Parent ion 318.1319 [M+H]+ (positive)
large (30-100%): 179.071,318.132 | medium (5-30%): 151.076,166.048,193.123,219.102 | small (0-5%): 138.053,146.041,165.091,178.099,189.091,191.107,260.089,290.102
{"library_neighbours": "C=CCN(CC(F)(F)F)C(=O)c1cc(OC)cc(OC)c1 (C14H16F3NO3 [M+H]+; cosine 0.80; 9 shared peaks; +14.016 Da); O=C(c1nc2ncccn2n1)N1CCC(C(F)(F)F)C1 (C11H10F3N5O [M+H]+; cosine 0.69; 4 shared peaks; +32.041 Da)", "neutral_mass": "317.1239", "formula": "C15H18F3NO3", "fragments": "219.102 C13H15O3+; 179.071 C10H11O3+; 166.048 C6H7F3NO+; 151.076 C9H11O2+", "smiles": "c1(C)c(OC)cc(C(=O)N(CC=C)CC(F)(F)F)cc1OC", "name": "3,5-dimethoxy-4-methyl-N-(prop-2-en-1-yl)-N-(2,2,2-trifluoroethyl)benzamide", "instrument": "Bruker timsTOF Pro 2", "collision_energy": "20 eV", "ccs": "168.4"}
